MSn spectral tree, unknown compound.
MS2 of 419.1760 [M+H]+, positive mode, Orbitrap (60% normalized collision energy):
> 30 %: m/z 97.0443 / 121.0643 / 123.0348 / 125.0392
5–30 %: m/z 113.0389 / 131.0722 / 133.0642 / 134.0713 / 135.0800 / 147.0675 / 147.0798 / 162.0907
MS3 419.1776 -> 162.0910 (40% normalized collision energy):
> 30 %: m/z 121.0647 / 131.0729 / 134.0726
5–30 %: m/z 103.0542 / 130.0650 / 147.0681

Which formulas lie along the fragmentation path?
C25H24FN2O3+ -(C15H12FNO2)-> C10H12NO+
FORMULA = C25H23FN2O3
SMILES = COc1ccc(C(CNC(=O)COc2ccc(F)cc2)c2c[nH]c3ccccc23)cc1
